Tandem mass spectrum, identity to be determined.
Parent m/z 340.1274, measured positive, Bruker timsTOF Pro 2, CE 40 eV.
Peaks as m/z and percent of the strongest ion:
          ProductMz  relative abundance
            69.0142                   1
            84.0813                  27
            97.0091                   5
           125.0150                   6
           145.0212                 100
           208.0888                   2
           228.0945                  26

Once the [M+H]+ adduct is accounted for, M = 340.1274 - 1.0073 = 339.1201 Da.
Elemental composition C16H16F3N3O2 (+2.0 ppm, RDBE 9), picked from 64 formulas within 10 ppm.
Identify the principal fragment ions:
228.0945 C10H12F2N3O+, loss of C6H5FO
145.0212 C5H3F2N2O+, loss of C11H14FNO
125.0150 C5H2FN2O+, loss of C11H15F2NO
84.0813 C5H10N+, loss of C11H7F3N2O2
Cleavage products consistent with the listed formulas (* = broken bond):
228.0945 *CC1CCCN1C(=O)c1cc(C(F)F)[nH]n1
145.0212 *C(=O)c1cc(C(F)F)[nH]n1
84.0813 *CC1CCCN1*
This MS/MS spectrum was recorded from O=C(c1cc(C(F)F)[nH]n1)N1CCCC1COc1ccc(F)cc1, which has the formula C16H16F3N3O2.
Stereochemical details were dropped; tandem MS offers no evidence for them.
